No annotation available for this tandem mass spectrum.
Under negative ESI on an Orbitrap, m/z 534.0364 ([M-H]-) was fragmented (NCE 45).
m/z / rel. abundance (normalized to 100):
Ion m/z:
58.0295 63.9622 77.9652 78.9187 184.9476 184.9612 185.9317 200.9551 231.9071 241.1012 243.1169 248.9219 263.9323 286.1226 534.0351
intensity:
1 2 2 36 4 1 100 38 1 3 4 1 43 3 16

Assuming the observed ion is [M-H]-, M is 534.0364 + 1.0073 = 535.0437 Da.
The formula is C27H22BrNO4S (-3.0 ppm, RDBE 17).
How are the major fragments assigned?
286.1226 C20H16NO-, loss of C7H5BrO3S
263.9323 C7H7BrNO3S-, loss of C20H14O
243.1169 C19H15-, loss of C8H6BrNO4S
241.1012 C19H13-, loss of C8H8BrNO4S
78.9187 Br-, loss of C27H21NO4S; bromide
Each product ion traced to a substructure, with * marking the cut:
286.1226 *NC(=O)C=Cc1ccccc1Cc1ccc2ccccc2c1
263.9323 *NS(=O)(=O)c1cc(Br)ccc1OC
243.1169 *C=Cc1ccccc1Cc1ccc2ccccc2c1
241.1012 *C=Cc1ccccc1Cc1ccc2ccccc2c1
Solution: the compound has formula C27H22BrNO4S and SMILES COc1ccc(Br)cc1S(=O)(=O)NC(=O)C=Cc1ccccc1Cc1ccc2ccccc2c1.
